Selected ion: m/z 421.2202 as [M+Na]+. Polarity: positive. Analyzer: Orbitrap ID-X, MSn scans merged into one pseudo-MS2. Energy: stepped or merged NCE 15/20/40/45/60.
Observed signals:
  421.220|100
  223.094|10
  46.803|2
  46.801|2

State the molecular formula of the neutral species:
C21H34O7
What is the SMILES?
CC(C(=O)O)C1CCC(CC(CC)OC(=O)C(C)C2CCC(CC(C)=O)O2)O1
